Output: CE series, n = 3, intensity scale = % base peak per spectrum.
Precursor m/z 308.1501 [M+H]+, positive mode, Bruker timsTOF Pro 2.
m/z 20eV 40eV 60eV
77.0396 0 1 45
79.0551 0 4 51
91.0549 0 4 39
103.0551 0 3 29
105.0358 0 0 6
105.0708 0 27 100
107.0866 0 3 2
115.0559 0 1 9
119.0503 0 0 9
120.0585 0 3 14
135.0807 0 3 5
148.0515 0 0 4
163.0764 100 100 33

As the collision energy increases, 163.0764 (C10H11O2+) gives way to 105.0708 (C8H9+) as the dominant ion.
1. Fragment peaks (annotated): 163.0764 C10H11O2+; 120.0585 C8H8O+; 105.0708 C8H9+; 103.0551 C8H7+; 91.0549 C7H7+; 77.0396 C6H5+
2. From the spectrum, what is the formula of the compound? C16H21NO5
3. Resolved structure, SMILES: COc1c(C)cc(C(=O)N2CCOCC2CC(=O)O)cc1C
